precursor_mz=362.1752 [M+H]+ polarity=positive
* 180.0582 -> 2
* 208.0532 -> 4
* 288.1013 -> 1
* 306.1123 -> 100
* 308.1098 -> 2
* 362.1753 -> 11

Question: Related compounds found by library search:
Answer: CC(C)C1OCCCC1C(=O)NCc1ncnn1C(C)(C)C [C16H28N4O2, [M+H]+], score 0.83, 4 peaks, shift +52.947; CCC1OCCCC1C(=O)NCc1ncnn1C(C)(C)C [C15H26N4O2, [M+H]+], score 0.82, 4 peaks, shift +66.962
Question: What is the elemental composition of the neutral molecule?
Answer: C18H24ClN5O
Question: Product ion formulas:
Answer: 306.1123 C14H17ClN5O+, 208.0532 C11H11ClNO+
Question: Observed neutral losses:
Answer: C4H8 (butene) to 306.1123
Question: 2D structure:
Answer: CC(C)(C)n1ncnc1CNC(=O)C1CCN(c2ccccc2Cl)C1
Question: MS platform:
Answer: Bruker timsTOF Pro 2
Question: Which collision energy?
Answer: 20 eV
Question: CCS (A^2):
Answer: 185.6
